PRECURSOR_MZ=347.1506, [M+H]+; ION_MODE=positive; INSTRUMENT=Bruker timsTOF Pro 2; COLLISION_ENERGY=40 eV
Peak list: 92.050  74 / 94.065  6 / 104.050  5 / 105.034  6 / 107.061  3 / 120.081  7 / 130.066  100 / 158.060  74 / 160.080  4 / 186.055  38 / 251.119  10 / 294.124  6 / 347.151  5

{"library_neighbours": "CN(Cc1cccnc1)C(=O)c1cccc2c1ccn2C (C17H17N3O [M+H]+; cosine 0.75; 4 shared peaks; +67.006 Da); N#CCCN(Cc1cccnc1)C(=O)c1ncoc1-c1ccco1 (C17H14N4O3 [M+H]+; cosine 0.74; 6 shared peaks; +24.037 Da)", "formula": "C20H18N4O2", "precursor_ion": "C20H19N4O2+", "fragments": "186.055 C11H8NO2+; 158.060 C10H8NO+; 130.066 C9H8N+; 120.081 C8H10N+; 92.050 C6H6N+", "smiles": "Cc1nc(-c2ccccc2)oc1C(=O)N(CCC#N)Cc1cccnc1"}
